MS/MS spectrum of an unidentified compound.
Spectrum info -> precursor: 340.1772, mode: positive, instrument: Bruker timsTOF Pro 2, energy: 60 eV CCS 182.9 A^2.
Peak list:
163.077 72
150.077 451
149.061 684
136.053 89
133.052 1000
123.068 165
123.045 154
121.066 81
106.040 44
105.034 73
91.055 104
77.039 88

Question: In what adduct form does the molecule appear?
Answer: [M+H]+
Question: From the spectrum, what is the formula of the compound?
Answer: C18H21N5O2
Question: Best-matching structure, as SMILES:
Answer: Cn1cc2c(NCC(C)(C)c3ccc4c(c3)OCCO4)ncnc2n1
